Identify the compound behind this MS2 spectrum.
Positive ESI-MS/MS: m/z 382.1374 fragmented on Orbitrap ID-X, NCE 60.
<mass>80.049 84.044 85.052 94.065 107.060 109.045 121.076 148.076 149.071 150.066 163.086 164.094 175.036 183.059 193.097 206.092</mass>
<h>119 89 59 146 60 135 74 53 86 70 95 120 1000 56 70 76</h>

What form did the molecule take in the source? [M+H]+. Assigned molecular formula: C18H18F3N3O3. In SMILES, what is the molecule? O=C(NCc1ccc(OC(F)(F)F)cc1)c1cncc(N2CCOCC2)c1.
